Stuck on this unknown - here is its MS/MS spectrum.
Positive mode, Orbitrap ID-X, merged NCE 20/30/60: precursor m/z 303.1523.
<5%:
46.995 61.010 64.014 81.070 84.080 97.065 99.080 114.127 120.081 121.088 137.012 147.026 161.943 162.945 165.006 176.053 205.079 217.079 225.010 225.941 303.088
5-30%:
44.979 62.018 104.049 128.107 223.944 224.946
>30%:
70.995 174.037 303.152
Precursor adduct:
[M+H]+
Suggest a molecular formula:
C17H22N2OS
Structural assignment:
CN(Cc1csc(-c2ccccc2)n1)CC1CCCCO1
Record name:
methyl[(oxan-2-yl)methyl][(2-phenyl-1,3-thiazol-4-yl)methyl]amine
